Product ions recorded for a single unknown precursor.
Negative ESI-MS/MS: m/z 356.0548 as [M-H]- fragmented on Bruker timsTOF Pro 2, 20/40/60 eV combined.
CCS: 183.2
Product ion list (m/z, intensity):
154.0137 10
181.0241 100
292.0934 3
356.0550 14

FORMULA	C14H16FN3O3S2
SMILES	s1c(NC(=O)NC2(C)CCS(=O)(=O)C2)nc2cc(F)c(C)cc12
